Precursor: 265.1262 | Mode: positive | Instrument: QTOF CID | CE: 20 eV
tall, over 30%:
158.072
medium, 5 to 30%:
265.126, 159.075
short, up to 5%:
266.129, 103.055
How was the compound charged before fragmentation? [M+H]+. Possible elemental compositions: C13H14F2N4 (+1.0 ppm), C12H21FO3S (-2.3 ppm), C12H19ClF2N2 (-5.9 ppm); 13 CHNOPSFCl formulas within 10 ppm. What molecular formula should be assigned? C13H14F2N4. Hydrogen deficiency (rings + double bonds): 8. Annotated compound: 4-{[2-(difluoromethyl)azetidin-1-yl]methyl}-2-phenyl-2H-1,2,3-triazole. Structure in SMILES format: FC(F)C1CCN1Cc1cnn(-c2ccccc2)n1.
